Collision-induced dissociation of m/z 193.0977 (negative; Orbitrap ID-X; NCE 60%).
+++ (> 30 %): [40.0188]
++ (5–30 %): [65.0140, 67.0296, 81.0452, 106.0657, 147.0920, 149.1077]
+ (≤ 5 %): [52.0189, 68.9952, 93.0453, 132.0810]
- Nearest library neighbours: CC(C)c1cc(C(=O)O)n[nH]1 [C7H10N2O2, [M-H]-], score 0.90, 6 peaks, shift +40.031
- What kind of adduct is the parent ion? [M-H]-
- Formulas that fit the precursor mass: C5H15ClN6 (+1.6 ppm), C10H14N2O2 (-2.8 ppm)
- What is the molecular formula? C10H14N2O2
- Annotate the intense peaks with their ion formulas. 149.1077 C9H13N2-, 147.0920 C9H11N2-, 81.0452 C4H5N2-, 67.0296 C3H3N2-, 65.0140 C3HN2-
- Losses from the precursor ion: CO2 (carbon dioxide) to 149.1077, CH2O2 (formic acid (or H2O + CO)) to 147.0920
- What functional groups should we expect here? carboxylic acid, pyrazole
- Give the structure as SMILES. O=C(O)c1cc(C2CCCCC2)[nH]n1
